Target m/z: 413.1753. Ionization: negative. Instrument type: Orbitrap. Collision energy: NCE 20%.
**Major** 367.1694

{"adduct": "[M+HCOO]-", "neutral_mass": "368.1770", "candidate_formulas": "C18H28N2O4S (+0.3 ppm), C8H24ClF3N10O (-1.1 ppm), C15H29FN2O5S (-2.8 ppm), C12H29N6O3PS (+3.1 ppm); 36 CHNOPSFCl formulas within 5 ppm", "formula": "C18H28N2O4S", "precursor_ion": "C19H29N2O6S-", "fragments": "367.1694 C18H27N2O4S-", "rdbe": "6", "smiles": "COc1ccc(S(=O)(=O)NCCC(=O)NC2CCCCCCC2)cc1"}
